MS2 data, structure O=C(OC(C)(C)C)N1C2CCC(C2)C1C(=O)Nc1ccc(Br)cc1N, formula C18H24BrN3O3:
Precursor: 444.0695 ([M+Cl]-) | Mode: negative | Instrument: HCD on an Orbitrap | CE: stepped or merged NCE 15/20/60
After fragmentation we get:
**Large** 78.9181 290.0280 334.0175 408.0906
**Medium** 194.9549 219.9504 274.9677 288.0124 316.0066 444.0672
